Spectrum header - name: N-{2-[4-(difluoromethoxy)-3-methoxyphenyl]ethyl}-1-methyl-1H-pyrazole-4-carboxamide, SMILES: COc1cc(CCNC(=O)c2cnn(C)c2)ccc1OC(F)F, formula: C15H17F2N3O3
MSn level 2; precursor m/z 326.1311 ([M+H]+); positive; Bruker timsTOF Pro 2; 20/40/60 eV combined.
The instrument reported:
| m/e | INTENSITY |
| --- | --- |
| 91.0547 | 0.06 |
| 95.0608 | 0.04 |
| 97.0765 | 0.03 |
| 109.0402 | 1.00 |
| 119.0494 | 0.04 |
| 151.0759 | 0.06 |
| 201.0724 | 0.03 |
| 306.1253 | 0.05 |
